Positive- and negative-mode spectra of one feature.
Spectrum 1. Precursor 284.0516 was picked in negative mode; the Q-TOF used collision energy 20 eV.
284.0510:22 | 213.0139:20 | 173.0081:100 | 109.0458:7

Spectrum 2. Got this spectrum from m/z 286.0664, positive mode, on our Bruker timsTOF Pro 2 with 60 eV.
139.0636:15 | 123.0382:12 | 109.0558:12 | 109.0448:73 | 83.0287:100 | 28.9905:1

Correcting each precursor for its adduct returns 285.0589 from 284.0516 as [M-H]-, 285.0591 from 286.0664 as [M+H]+.
{"formula": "C11H12FN3O3S", "fragments": "from the [M-H]- precursor, 173.0081 C7H6FO2S-, 109.0458 C7H6F-", "smiles": "CCc1nc(NS(=O)(=O)c2cc(C)cc(F)c2)no1"}
